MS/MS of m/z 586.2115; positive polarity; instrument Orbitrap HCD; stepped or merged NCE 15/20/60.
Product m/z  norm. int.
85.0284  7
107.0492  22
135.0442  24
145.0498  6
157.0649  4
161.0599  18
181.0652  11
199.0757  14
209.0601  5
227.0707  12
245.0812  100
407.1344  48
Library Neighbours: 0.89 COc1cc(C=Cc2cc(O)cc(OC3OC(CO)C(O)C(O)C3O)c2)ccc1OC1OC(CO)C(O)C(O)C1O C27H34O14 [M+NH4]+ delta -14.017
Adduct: [M+NH4]+
Candidate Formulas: C29H22F2N8O3 (-1.1 ppm), C26H32O14 (-2.7 ppm), C24H33N4O8PS (+3.5 ppm), C28H35Cl2F5S (+3.5 ppm); 342 CHNOPSFCl formulas within 5 ppm
Formula: C26H32O14
Smiles: OCC1OC(Oc2cc(O)cc(C=Cc3ccc(OC4OC(CO)C(O)C(O)C4O)cc3O)c2)C(O)C(O)C1O
Name: Mulberroside A
Main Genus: Morus
